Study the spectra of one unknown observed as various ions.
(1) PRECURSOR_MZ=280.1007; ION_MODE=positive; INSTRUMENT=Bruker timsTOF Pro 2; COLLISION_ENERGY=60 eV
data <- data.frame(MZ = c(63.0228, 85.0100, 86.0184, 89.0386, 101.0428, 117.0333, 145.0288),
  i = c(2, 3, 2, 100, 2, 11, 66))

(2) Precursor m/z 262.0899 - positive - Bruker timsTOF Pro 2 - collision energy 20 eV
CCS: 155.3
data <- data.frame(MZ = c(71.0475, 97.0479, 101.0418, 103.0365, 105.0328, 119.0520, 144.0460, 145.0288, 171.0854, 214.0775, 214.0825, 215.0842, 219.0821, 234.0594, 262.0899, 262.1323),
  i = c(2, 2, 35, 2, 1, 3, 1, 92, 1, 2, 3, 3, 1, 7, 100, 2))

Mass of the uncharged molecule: 279.0934 from 280.1007 as [M+H]+; 279.0932 from 262.0899 as [M+H-H2O]+.
Question: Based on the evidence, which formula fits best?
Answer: C14H17NO3S
Question: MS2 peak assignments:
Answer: from the [M+H]+ precursor, 145.0288 C9H5O2+, 117.0333 C8H5O+, 89.0386 C7H5+, 85.0100 C4H5S+
Question: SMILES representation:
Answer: CSCC(CCO)NC(=O)c1coc2ccccc12
